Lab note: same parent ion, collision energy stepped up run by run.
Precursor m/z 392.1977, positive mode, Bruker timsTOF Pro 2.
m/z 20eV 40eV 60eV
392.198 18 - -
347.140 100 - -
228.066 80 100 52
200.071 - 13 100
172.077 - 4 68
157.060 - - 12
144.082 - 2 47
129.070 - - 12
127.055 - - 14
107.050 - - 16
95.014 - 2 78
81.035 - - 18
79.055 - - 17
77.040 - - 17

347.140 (C21H19N2O3+) rules the low-energy spectrum, and 200.071 (C12H10NO2+) rules the high-energy one.
Which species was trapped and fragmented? [M+H]+. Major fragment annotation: 347.140 C21H19N2O3+; 228.066 C13H10NO3+; 200.071 C12H10NO2+; 172.077 C11H10NO+; 144.082 C10H10N+; 129.070 C10H9+; 95.014 C5H3O2+; 79.055 C6H7+. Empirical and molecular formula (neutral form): C23H25N3O3. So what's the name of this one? N-(5-{[2-(dimethylamino)-2-phenylethyl]carbamoyl}-2-methylphenyl)furan-2-carboxamide. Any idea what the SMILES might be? Cc1ccc(C(=O)NCC(c2ccccc2)N(C)C)cc1NC(=O)c1ccco1.
